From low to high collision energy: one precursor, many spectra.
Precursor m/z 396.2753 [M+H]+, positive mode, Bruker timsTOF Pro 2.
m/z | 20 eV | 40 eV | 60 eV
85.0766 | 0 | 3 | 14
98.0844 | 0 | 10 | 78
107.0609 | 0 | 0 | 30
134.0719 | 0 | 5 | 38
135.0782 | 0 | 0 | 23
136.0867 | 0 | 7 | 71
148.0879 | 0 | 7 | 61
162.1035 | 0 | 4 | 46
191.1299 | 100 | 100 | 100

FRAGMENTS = 191.1299 C10H15N4+; 162.1035 C9H12N3+; 148.0879 C8H10N3+; 136.0867 C7H10N3+; 134.0719 C7H8N3+; 98.0844 C5H10N2+; 85.0766 C4H9N2+
FORMULA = C23H33N5O
SMILES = CN1CCN(c2ncc(CN(CCCO)C3CCCc4ccccc43)cn2)CC1
